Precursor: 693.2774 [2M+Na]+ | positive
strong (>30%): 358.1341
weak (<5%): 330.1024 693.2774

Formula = C17H19F2N3O2
Smiles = N(CC1(c2c(F)cccc2F)CCC1)C(=O)c1cc(OC)n(C)n1
Instrument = Bruker timsTOF Pro 2
Collision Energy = stepped 20/40/60 eV
Ccs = 261.7
